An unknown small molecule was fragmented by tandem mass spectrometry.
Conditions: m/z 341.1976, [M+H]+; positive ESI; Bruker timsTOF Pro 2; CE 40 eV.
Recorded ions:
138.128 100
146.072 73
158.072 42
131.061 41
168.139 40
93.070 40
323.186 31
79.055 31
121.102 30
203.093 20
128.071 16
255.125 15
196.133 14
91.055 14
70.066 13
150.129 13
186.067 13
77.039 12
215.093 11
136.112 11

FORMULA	C19H24N4O2
NAME	1-[2-(2-hydroxycyclopentyl)pyrrolidin-1-yl]-2-(3-phenyl-1H-1,2,4-triazol-1-yl)ethan-1-one
SMILES	O=C(Cn1cnc(-c2ccccc2)n1)N1CCCC1C1CCCC1O
